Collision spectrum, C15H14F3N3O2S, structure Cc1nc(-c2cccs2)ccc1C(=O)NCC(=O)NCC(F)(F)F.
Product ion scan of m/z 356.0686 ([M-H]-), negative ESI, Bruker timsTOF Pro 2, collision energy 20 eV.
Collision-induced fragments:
# medium (5 to 30%)
316.056 257.038 253.045
# large (over 30%)
356.069 336.063 296.050
CCS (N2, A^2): 183.5
